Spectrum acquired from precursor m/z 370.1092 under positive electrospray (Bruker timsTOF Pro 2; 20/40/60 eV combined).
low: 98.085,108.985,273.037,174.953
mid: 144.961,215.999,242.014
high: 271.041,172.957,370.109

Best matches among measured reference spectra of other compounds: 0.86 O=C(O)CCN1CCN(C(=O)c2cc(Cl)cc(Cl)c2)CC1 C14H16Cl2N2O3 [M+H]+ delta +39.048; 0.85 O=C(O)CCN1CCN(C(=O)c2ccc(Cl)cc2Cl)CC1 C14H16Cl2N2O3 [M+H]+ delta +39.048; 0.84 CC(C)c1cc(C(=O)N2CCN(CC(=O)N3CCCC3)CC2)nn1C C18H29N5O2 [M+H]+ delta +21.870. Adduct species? [M+H]+. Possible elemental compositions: C10H21Cl2N9S (+0.4 ppm), C12H18ClF2N5O4 (+1.0 ppm), C17H21Cl2N3O2 (+2.3 ppm), C13H25ClN3O3PS (-6.4 ppm), C24H16FNS (+8.6 ppm); 118 CHNOPSFCl formulas within 10 ppm. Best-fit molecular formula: C17H21Cl2N3O2. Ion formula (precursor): C17H22Cl2N3O2+. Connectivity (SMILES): O=C(CN1CCN(C(=O)c2cc(Cl)cc(Cl)c2)CC1)N1CCCC1.
